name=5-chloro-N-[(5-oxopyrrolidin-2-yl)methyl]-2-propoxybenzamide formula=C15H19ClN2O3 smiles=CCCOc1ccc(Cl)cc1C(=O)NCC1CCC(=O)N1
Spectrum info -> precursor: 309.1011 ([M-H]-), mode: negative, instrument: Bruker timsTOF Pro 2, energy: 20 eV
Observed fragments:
abundant, above 30% of base peak: 309.1019 [C15H18ClN2O3-] 267.0550 [C12H12ClN2O3-]. less abundant, 5-30%: 139.0515 [C6H7N2O2-] 126.9959 [C6H4ClO-] 111.0007 [C6H4Cl-].
Collision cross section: 174.6
